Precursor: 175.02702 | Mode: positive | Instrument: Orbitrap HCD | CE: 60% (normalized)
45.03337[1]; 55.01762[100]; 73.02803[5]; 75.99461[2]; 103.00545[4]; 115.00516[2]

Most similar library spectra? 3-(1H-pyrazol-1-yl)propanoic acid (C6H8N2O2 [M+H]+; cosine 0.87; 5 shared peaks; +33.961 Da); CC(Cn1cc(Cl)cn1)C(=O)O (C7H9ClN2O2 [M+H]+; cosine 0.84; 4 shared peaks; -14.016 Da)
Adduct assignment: [M+H]+
Which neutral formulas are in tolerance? C6H7ClN2O2 (+0.8 ppm), C5H7N2O3P (+1.8 ppm)
Which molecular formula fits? C6H7ClN2O2
Major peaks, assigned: 103.00545 C3H4ClN2+, 73.02803 C3H5O2+, 55.01762 C3H3O+
Identify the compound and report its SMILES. O=C(O)CCn1cc(Cl)cn1
